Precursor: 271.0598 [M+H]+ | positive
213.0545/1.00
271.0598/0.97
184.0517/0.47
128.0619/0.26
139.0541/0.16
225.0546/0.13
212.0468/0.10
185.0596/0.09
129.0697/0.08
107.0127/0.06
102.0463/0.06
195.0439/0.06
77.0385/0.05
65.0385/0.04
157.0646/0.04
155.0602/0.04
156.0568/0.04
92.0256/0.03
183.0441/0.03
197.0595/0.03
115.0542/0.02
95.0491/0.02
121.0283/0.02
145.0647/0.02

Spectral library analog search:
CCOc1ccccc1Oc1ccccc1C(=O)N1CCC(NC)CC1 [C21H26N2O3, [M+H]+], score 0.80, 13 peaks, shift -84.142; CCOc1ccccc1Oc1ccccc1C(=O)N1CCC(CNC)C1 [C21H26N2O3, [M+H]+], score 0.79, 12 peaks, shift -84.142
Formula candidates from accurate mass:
C15H10O5 (-1.1 ppm), C8H13ClF2N4S (+2.9 ppm), C8H10N6O3S (-3.6 ppm), C9H16Cl2N2O3 (-4.7 ppm); 21 CHNOPSFCl formulas within 5 ppm
Suggest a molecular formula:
C15H10O5
In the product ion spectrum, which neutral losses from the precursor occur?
CH2O2 (formic acid (or H2O + CO)) to 225.0546
Do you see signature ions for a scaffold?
77.0385 = phenyl
What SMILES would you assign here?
O=C(O)COc1ccc2c(=O)c3ccccc3oc2c1
What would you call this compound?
2-((9-oxo-9H-xanthen-3-yl)oxy)acetic acid
Instrument:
Orbitrap ID-X, MSn scans merged into one pseudo-MS2
Collision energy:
stepped or merged NCE 20/40/45/60
